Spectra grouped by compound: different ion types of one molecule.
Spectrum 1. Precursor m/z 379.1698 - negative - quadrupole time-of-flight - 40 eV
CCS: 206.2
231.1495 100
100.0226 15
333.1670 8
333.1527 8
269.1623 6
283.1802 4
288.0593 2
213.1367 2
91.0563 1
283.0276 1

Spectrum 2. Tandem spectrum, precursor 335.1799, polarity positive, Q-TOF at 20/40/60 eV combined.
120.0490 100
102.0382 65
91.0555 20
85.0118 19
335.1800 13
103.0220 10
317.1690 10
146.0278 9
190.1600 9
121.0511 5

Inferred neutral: 334.1716 from 379.1698 as [M+HCOO]-; 334.1726 from 335.1799 as [M+H]+
1. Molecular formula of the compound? C18H26N2O2S
2. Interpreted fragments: from the [M+H]+ precursor, 120.0490 C4H10NOS+, 103.0220 C4H7OS+, 102.0382 C4H8NS+, 91.0555 C7H7+, 85.0118 C4H5S+
3. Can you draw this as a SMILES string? O=C(NCC1(Cc2ccccc2)CCCC1)NC1CCS(=O)C1
